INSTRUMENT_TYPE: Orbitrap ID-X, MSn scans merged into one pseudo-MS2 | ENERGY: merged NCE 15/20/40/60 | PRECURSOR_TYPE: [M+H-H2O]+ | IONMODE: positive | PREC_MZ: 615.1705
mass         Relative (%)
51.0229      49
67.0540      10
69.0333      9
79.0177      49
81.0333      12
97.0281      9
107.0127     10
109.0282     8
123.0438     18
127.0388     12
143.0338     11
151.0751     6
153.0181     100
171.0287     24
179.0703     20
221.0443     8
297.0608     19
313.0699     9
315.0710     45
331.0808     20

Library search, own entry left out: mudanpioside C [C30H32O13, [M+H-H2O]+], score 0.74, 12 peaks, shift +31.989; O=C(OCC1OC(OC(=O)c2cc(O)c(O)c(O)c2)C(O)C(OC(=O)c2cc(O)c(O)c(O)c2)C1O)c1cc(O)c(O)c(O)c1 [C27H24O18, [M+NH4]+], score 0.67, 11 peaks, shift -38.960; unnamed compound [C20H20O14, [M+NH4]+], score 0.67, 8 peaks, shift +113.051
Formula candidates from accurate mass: C30H32O15 (-0.5 ppm), C21H38Cl2N8O6S2 (+0.8 ppm), C27H29F5N4O6S (+1.6 ppm), C26H40Cl2F2N2O5S2 (+2.2 ppm), C26H32Cl2F6N4O3 (-2.8 ppm); 526 CHNOPSFCl formulas within 5 ppm
MolecularFormula: C30H32O15
What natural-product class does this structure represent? Terpenoids > Monoterpenoids
Deduced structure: CC12CC3(O)OC(O1)C1(COC(=O)c4ccccc4)C3CC21OC1OC(COC(=O)c2cc(O)c(O)c(O)c2)C(O)C(O)C1O
Compound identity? galloylpaeoniflorin
Reported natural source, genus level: Paeonia
